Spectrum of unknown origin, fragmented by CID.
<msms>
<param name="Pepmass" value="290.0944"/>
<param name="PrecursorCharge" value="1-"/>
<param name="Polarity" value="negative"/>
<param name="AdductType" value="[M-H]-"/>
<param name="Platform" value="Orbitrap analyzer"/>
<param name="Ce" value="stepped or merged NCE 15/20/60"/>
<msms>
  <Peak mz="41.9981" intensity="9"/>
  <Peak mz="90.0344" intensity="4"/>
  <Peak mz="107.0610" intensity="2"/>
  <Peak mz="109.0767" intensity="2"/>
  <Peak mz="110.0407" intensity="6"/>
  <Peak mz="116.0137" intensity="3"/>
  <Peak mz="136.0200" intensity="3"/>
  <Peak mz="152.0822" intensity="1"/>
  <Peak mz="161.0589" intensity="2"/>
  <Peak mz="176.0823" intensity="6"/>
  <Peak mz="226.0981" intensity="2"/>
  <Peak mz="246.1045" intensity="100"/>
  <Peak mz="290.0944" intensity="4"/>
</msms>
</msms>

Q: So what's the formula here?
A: C14H14FN3O3
Q: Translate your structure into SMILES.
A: n1c(C)c(C(=O)Nc2ccc(F)c(C(=O)O)c2)c(C)n1C
